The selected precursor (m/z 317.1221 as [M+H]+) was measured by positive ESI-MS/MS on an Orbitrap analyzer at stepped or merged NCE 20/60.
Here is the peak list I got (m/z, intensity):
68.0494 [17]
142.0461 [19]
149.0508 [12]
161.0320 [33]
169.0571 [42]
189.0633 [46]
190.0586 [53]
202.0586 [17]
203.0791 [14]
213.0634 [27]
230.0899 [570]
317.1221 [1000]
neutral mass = 316.1147
fragments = 230.0899 C10H11F3N3+; 190.0586 C7H7F3N3+; 189.0633 C8H8F3N2+
formula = C13H15F3N4O2
groups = aniline nitrogen; carbamate; pyrrolidine; pyrimidine; trifluoromethyl
smiles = Cc1nc(N2CCC(N3CCOC3=O)C2)cc(C(F)(F)F)n1
